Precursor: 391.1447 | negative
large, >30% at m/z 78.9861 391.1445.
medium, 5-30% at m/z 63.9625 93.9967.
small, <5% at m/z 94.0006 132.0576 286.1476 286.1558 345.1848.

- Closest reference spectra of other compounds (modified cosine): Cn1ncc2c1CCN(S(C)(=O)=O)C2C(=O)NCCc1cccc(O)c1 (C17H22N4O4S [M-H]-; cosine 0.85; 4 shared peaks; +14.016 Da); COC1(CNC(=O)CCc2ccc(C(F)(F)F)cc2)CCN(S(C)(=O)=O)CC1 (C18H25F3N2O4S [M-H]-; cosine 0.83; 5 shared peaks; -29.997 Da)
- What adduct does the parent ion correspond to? [M-H]-
- Candidate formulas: C18H24N4O4S (+0.4 ppm), C13H25ClN8O2S (+2.6 ppm), C11H21F5N8S (-2.6 ppm), C20H25ClF4O (-2.6 ppm); 130 CHNOPSFCl formulas within 10 ppm
- Molecular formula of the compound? C18H24N4O4S
- Identify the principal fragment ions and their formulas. 93.9967 CH4NO2S-; 78.9861 CH3O2S-; 63.9625 O2S-
- Compound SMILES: COc1ccc(C)cc1CNC(=O)C1c2cnn(C)c2CCN1S(C)(=O)=O
- Instrument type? Bruker timsTOF Pro 2
- Collision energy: stepped 20/40/60 eV
- CCS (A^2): 197.2
